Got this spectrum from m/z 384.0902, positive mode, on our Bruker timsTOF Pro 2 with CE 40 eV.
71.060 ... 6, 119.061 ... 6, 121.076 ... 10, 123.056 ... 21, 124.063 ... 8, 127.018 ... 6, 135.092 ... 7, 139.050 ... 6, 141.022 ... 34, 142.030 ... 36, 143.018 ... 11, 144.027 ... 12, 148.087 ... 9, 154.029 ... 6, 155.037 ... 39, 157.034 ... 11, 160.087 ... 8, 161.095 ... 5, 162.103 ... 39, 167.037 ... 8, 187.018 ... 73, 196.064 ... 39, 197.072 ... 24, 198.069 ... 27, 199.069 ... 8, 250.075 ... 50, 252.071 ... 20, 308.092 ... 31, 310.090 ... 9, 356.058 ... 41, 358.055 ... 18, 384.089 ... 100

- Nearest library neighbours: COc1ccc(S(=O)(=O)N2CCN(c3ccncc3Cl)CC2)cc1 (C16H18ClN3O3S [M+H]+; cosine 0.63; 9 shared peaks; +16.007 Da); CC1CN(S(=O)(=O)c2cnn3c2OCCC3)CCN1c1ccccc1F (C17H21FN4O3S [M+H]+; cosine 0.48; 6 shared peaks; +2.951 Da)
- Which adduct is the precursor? [M+H]+
- So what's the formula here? C15H18ClN5O3S
- Candidate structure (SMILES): O=S(=O)(c1cnn2c1OCCC2)N1CCN(c2ccncc2Cl)CC1
